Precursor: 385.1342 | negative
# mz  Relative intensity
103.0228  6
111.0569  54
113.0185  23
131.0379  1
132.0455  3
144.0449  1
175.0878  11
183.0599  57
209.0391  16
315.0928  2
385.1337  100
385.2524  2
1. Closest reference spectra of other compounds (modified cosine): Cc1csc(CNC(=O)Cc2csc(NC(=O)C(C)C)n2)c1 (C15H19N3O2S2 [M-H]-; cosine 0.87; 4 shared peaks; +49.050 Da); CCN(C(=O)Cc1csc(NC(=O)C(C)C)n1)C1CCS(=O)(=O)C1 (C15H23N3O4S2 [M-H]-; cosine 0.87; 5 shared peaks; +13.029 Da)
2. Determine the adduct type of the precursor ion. [M-H]-
3. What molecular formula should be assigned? C19H22N4O3S
4. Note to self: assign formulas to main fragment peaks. 209.0391 C9H9N2O2S-, 183.0599 C8H11N2OS-, 175.0878 C10H11N2O-, 113.0185 C4H5N2S-, 111.0569 C5H7N2O-
5. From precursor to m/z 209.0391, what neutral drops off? C10H12N2O
6. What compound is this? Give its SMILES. CC(C)C(=O)Nc1nc(CC(=O)NCCN2C(=O)Cc3ccccc32)cs1
7. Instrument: Bruker timsTOF Pro 2
8. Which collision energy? stepped 20/40/60 eV
9. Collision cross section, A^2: 185.1
